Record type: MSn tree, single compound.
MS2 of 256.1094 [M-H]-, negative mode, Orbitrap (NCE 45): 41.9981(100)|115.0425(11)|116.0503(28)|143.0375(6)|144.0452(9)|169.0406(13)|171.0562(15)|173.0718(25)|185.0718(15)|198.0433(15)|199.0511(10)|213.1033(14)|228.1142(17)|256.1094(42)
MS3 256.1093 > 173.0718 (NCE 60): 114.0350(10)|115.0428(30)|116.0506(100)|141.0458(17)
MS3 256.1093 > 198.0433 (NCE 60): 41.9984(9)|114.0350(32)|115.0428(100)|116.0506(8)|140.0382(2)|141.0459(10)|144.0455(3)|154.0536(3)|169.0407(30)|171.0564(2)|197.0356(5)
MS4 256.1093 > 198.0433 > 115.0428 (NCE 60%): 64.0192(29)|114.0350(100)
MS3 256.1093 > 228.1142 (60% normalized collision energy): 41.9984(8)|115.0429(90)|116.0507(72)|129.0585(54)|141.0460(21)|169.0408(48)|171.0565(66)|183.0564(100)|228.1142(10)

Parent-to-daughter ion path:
C14H14N3O2- -(C4H5NO)-> C10H9N2O-
C14H14N3O2- -(C3H8N)-> C11H6N2O2- -(C3HNO2)-> C8H5N-
C14H14N3O2- -(CO)-> C13H14N3O-
- What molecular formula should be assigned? C14H15N3O2
- Annotation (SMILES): O=C1CN(C(=O)c2ccc3cc[nH]c3c2)CCCN1
